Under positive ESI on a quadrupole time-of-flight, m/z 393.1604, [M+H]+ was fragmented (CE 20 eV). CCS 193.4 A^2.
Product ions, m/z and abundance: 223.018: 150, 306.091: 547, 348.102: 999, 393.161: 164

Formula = C18H24N4O4S
Smiles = CS(=O)(=O)c1nc(C(=O)N2CCCCC2CC(=O)NCC)c2ccccn12
Name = N-ethyl-2-(1-{3-methanesulfonylimidazo[1,5-a]pyridine-1-carbonyl}piperidin-2-yl)acetamide
